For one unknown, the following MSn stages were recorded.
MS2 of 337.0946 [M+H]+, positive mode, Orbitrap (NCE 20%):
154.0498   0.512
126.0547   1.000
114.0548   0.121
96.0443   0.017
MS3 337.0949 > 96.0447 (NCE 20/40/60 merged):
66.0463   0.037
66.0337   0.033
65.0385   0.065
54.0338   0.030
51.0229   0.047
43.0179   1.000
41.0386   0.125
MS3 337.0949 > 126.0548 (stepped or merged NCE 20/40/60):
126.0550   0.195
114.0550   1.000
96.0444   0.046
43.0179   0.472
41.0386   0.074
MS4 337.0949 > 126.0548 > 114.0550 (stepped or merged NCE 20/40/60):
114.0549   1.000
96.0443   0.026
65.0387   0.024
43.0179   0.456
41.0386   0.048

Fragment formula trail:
C16H18ClN2O4+ -(C11H12ClNO3)-> C5H6NO+
C16H18ClN2O4+ -(C10H10ClNO2)-> C6H8NO2+ -(C)-> C5H8NO2+
Q: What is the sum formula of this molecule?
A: C16H17ClN2O4
Q: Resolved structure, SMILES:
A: Cc1cc(COCC(=O)N2CC(C)Oc3ccc(Cl)cc32)no1
